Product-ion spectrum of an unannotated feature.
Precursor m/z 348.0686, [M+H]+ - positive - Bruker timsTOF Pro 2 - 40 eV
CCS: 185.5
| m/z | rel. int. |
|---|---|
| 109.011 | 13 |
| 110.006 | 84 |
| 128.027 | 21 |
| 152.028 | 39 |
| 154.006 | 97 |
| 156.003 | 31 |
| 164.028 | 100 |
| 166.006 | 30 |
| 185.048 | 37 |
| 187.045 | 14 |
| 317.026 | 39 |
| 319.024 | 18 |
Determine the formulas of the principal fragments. 164.028 C7H6N3S+; 154.006 C7H5ClNO+; 152.028 C6H6N3S+
Provide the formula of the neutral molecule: C15H14ClN5OS
Substructures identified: amide, aniline nitrogen, benzene ring, thiophene, aryl chloride
SMILES: CNC(=O)c1ccc(NCc2nc(-c3cccs3)n[nH]2)cc1Cl
